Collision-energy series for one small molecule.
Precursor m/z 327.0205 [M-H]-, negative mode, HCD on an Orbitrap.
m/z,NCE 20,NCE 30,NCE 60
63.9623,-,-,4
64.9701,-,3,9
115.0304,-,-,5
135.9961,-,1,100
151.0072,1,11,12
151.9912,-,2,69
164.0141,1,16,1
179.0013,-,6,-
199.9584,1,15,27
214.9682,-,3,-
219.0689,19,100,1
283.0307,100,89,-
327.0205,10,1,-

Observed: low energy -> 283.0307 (C12H12ClN2O2S-) base peak; high energy -> 135.9961 (C7H3ClN-) base peak.
FORMULA: C13H13ClN2O4S
SMILES: OC(=O)C1CN(S(=O)(=O)c2ccc(C#N)c(Cl)c2)CC1C
